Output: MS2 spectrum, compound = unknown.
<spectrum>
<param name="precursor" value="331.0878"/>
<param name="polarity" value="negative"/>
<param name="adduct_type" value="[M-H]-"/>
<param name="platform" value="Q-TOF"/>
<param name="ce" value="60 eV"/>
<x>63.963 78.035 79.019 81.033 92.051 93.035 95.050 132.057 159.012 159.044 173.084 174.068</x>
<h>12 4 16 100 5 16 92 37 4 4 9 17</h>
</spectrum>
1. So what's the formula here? C15H16N4O3S
2. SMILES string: Cc1cc(S(=O)(=O)Nc2ccnn2Cc2cccnc2)c(C)o1
